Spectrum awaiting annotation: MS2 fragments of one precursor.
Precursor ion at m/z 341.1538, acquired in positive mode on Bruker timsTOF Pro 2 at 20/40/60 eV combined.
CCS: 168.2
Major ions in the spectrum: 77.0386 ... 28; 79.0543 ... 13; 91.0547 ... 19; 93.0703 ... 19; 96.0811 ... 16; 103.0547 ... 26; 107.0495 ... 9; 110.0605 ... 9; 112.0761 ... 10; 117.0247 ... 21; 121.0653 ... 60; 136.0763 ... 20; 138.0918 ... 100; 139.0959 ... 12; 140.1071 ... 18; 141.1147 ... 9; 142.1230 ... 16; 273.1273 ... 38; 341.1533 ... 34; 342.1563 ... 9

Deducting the [M+H]+ adduct from the precursor gives 341.1538 - 1.0073 = 340.1465 Da.
Within 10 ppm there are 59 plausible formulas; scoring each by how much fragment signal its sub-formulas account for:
C14H18F2N6O2 +1.7 ppm, 91%
C16H24N2O4S +2.5 ppm, 95%
C17H17FN6O +5.1 ppm, 91%
Fragment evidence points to C16H24N2O4S; deviation +2.5 ppm, 6 rings plus double bonds.
Annotated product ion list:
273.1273 C12H21N2O3S+, loss of C4H4O
138.0918 C8H12NO+, loss of C8H13NO3S
136.0763 C8H10NO+, loss of C8H15NO3S
121.0653 C8H9O+, loss of C8H16N2O3S
117.0247 C4H7NOS+, loss of C12H18NO3
103.0547 C8H7+, loss of C8H18N2O4S
77.0386 C6H5+, loss of C10H20N2O4S
Fragments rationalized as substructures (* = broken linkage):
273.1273 *C1CCCN1S(=O)(=O)N1CCCOC2CCCC21
136.0763 *N1CCCC1c1ccco1
121.0653 *CCCC(*)c1ccco1
Thus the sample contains 2-(furan-2-yl)-1-{octahydro-2H-cyclopenta[b][1,4]oxazepine-5-sulfonyl}pyrrolidine (C16H24N2O4S), drawn as C12CCCC1N(S(=O)(=O)N1CCCC1c1ccco1)CCCO2.
